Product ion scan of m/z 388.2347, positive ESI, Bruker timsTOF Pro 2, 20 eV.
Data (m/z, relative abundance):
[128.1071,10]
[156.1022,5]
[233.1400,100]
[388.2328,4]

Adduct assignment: [M+H]+
Provide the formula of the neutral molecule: C20H29N5O3
Give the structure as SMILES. CC(=O)NC(C(=O)N1CC2CCC1CN2C(=O)c1cnc(C)cn1)C(C)(C)C
